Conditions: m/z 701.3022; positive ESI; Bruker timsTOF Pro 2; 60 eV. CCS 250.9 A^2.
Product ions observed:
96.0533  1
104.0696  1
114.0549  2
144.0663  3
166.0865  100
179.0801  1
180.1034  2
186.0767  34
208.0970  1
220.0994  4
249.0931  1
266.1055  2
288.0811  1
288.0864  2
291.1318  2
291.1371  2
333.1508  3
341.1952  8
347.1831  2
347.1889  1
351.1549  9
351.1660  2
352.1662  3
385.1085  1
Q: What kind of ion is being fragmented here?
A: [2M+H]+
Q: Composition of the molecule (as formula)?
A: C17H22N2O6
Q: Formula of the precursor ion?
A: C34H45N4O12+
Q: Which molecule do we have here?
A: 3-{1-[1-(3,5-dimethoxyphenyl)-5-oxopyrrolidin-3-yl]-N-methylformamido}propanoic acid
Q: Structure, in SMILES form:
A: COc1cc(OC)cc(N2CC(C(=O)N(C)CCC(=O)O)CC2=O)c1
